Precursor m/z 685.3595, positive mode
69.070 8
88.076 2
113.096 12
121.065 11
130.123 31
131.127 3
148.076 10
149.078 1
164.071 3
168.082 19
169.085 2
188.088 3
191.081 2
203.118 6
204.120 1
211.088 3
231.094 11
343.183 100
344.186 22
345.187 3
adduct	[2M+H]+
neutral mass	342.1755
formula	C17H24F2N2O3
smiles	CC1CC(NC(=O)NCCc2ccccc2OC(F)F)CC(C)O1
instrument	Bruker timsTOF Pro 2
collision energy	stepped 20/40/60 eV
ccs	261.3
